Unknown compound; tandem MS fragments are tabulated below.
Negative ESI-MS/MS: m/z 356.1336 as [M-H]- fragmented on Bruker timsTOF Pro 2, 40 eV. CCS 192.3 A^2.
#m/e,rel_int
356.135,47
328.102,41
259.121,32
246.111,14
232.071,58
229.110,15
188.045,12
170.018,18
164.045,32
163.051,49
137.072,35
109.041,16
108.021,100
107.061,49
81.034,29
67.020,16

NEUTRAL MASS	357.1413
PRECURSOR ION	C15H17F3N5O2-
FORMULA	C15H18F3N5O2
RDBE	8
GROUPS	amide; imidazole; pyrazole; trifluoromethyl
SMILES	CCn1ccnc1C1OCCC1C(=O)Nc1cnn(CC(F)(F)F)c1
